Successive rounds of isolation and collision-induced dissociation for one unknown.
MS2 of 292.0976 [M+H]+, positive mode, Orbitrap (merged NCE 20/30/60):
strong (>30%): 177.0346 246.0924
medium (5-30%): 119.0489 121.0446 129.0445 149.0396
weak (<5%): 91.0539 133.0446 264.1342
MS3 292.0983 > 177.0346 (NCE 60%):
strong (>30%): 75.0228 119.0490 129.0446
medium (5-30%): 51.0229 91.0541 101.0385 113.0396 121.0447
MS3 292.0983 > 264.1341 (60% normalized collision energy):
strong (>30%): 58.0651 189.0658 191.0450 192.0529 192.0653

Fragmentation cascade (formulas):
C15H15FNO4+ -(C5H9NO2)-> C10H6FO2+
Question: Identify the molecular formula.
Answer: C15H14FNO4
Question: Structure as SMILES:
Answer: Cc1c(C(=O)N2CCCC2C(=O)O)oc2c(F)cccc12
